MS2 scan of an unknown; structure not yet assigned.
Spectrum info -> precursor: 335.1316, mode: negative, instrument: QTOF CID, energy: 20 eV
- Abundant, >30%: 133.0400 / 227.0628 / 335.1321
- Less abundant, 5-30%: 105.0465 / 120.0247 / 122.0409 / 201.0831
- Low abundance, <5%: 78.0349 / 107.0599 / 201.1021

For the [M-H]- case the neutral comes to 335.1316 + 1.0073 = 336.1389 Da.
Taking C19H17FN4O from the 58 candidates at 10 ppm (+0.7 ppm error, RDBE 13).
Which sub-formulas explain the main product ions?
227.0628 C13H8FN2O-, loss of C6H8N2
201.0831 C12H10FN2-, loss of C7H6N2O
133.0400 C7H5N2O-, loss of C12H11FN2
122.0409 C7H5FN-, loss of C12H11N3O
120.0247 C7H3FN-, loss of C12H13N3O
78.0349 C5H4N-, loss of C14H12FN3O
Solution: 1-[(4-fluorophenyl)(pyridin-4-yl)methyl]-3-[(pyridin-3-yl)methyl]urea (C19H17FN4O), SMILES c1(C(NC(=O)NCc2cccnc2)c2ccncc2)ccc(F)cc1.
